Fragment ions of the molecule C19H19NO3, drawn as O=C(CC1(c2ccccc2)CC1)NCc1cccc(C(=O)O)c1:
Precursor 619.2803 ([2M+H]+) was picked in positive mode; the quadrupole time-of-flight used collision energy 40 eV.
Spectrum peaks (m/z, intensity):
TALL [>30%]: 133.103 [C10H13+] / 135.047 [C8H7O2+]. MEDIUM [5-30%]: 91.055 [C7H7+] / 117.070 [C9H9+] / 310.142.
Collision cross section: 240.3
